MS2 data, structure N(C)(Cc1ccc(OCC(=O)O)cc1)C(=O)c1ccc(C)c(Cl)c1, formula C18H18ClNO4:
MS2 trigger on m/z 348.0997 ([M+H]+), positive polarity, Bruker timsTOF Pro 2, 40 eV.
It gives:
• 107.0499 <1.00>
• 165.0555 <0.60>
• 153.0109 <0.09>
• 77.0397 <0.03>
